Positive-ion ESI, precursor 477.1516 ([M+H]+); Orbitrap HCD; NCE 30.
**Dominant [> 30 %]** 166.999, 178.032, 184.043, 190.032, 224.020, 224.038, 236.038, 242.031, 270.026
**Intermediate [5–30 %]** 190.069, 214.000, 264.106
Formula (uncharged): C23H28N2O5S2. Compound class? Carboxylic acids and derivatives / Amino acids, peptides, and analogues. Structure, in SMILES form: CCOC(=O)C(CCc1ccccc1)NC1CSC(c2cccs2)CN(CC(=O)O)C1=O. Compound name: Temocapril.
